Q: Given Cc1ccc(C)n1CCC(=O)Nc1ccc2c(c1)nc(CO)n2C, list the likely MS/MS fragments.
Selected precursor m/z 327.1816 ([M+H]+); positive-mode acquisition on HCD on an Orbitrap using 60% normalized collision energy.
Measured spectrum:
44.049 Th, 17 (C2H6N+)
108.080 Th, 100 (C7H10N+)
160.086 Th, 30 (C9H10N3+)
